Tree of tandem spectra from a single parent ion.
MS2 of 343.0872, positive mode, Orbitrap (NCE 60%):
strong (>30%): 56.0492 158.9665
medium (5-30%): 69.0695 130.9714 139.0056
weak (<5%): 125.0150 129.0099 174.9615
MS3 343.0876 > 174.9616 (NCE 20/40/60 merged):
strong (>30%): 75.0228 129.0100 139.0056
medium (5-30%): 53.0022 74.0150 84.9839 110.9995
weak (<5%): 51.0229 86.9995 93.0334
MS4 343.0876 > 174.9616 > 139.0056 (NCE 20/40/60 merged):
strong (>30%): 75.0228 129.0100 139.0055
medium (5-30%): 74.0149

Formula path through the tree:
C15H20ClN2O3S+ -(C9H16N2O)-> C6H4ClO2S+
Adduct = [M+H]+
Formula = C15H19ClN2O3S
Smiles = O=C(NC1CCCC1)N1CC(S(=O)(=O)c2ccc(Cl)cc2)C1
